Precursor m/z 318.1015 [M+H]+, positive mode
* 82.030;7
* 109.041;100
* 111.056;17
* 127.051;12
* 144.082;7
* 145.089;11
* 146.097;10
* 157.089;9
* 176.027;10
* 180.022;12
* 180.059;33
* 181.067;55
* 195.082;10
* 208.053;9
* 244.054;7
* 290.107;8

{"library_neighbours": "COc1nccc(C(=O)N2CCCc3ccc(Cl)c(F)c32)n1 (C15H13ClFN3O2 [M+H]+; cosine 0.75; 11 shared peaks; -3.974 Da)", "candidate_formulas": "C9H15F4N5OS (+2.8 ppm), C16H16ClN3O2 (+3.5 ppm), C9H10F3N9O (-5.7 ppm), C13H20ClN3O2S (-7.1 ppm); 53 CHNOPSFCl formulas within 10 ppm", "formula": "C16H16ClN3O2", "fragments": "208.053 C11H11ClNO+, 180.059 C10H11ClN+, 180.022 C9H7ClNO+, 176.027 C10H7ClN+, 157.089 C11H11N+, 146.097 C10H12N+, 145.089 C10H11N+, 111.056 C5H7N2O+", "smiles": "COc1nccc(C(=O)N2CCCc3ccc(Cl)c(C)c32)n1", "instrument": "Bruker timsTOF Pro 2", "collision_energy": "40 eV"}
